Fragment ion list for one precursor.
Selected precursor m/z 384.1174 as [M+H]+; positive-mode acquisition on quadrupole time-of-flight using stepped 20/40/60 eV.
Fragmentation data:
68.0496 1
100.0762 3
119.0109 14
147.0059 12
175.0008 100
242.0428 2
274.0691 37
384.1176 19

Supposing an [M+H]+ ion, M works out to 384.1174 - 1.0073 = 383.1101 Da.
formula_candidates=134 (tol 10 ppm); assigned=C17H16F3N3O4; error=+2.2 ppm; rdbe=10
Subformula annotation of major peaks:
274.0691 C12H11F3NO3+, loss of C5H6N2O
175.0008 C7H2F3O2+, loss of C10H15N3O2
147.0059 C6H2F3O+, loss of C11H15N3O3
119.0109 C5H2F3+, loss of C12H15N3O4
Explained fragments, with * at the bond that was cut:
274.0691 *C1CC(OC)CN1C(=O)c1cc(F)c(F)c(O)c1F
175.0008 *C(=O)c1cc(F)c(F)c(O)c1F
147.0059 *c1cc(F)c(F)c(O)c1F
The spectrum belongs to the C17H16F3N3O4 compound COC1CC(c2nc(C3CC3)no2)N(C(=O)c2cc(F)c(F)c(O)c2F)C1.
